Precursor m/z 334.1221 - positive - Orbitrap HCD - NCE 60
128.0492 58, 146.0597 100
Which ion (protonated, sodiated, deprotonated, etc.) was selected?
[M+H]+
What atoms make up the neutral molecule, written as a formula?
C16H19N3O3S
Elucidated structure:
CCS(=O)(=O)N1CCN(C(=O)c2nccc3ccccc23)CC1
Can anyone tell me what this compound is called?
1-[4-(ethanesulfonyl)piperazine-1-carbonyl]isoquinoline
